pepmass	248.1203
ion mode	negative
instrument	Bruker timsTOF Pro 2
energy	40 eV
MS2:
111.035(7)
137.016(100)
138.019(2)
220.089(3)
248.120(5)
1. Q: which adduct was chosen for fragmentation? [M-H]-
2. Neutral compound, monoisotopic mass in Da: 249.1277
3. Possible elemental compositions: C13H16FN3O (-0.7 ppm), C8H16F5N3 (+4.6 ppm), C11H21FNO2P (-7.3 ppm), C12H21ClFNO (-8.0 ppm); 10 CHNOPSFCl formulas within 10 ppm
4. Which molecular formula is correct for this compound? C13H16FN3O
5. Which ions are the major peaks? 137.016 C6H2FN2O-; 111.035 C5H4FN2-
6. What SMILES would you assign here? O=C(Nc1ccc(F)nc1)N1CCC2(CCC2)C1
7. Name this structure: N-(6-fluoropyridin-3-yl)-6-azaspiro[3.4]octane-6-carboxamide
